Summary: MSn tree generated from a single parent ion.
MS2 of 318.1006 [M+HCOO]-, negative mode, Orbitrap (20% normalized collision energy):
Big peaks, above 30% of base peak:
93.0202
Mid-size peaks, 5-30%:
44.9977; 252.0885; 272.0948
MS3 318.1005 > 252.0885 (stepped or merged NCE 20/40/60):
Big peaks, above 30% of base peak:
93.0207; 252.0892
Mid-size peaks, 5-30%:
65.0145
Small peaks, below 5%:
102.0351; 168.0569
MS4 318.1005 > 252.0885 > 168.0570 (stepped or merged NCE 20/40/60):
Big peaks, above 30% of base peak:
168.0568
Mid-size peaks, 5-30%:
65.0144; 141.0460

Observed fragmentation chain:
C14H13FN5O3- -(CH3FO2)-> C13H10N5O-
Empirical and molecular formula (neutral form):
C13H12FN5O
SMILES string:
C(C(=O)N(C)Cc1ccccc1F)n1cnc(C#N)n1
